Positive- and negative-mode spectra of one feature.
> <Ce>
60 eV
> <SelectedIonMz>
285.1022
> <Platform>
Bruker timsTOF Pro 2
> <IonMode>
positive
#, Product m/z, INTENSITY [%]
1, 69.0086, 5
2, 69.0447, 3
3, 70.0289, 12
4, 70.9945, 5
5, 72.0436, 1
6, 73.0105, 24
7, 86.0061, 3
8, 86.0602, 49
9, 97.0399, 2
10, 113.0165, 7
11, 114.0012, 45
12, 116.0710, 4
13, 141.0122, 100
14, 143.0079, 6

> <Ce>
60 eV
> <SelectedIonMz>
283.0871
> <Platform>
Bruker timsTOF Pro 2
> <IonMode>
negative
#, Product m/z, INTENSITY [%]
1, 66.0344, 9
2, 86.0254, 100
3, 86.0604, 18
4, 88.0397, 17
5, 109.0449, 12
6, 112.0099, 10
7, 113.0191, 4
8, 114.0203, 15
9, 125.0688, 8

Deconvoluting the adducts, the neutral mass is 284.0949 from 285.1022 as [M+H]+; 284.0944 from 283.0871 as [M-H]-.
Formula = C11H16N4O3S
Fragments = from the [M+H]+ precursor, 141.0122 C5H5N2OS+, 113.0165 C4H5N2S+, 86.0602 C4H8NO+, 70.0289 C3H4NO+, 69.0086 C2HN2O+
Smiles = CNC(=O)C1CN(C(=O)Nc2nc(C)cs2)CCO1
Name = N2-methyl-N4-(4-methyl-1,3-thiazol-2-yl)morpholine-2,4-dicarboxamide
